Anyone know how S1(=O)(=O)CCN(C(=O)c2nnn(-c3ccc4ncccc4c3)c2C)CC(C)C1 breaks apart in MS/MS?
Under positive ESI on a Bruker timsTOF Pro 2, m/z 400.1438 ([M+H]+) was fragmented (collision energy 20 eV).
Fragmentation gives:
400.145 / 999 "C19H22N5O3S+"
372.138 / 696
171.056 / 492
211.087 / 393
209.071 / 239
237.077 / 80 "C13H9N4O+"
344.143 / 66
374.135 / 58
210.114 / 53
202.090 / 28
169.077 / 25
195.091 / 24
183.090 / 23
181.076 / 21
Collision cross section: 204.2
